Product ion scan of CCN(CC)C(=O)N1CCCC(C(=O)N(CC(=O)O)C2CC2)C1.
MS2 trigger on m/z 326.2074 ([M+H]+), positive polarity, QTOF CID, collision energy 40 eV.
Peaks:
m/z 100.077,100; 128.072,49; 72.045,40; 84.081,34; 70.066,31; 211.145,24; 114.056,24; 112.076,22; 156.066,18; 94.066,14; 110.060,6; 183.151,4; 116.071,4; 67.055,3; 209.130,3; 179.082,2
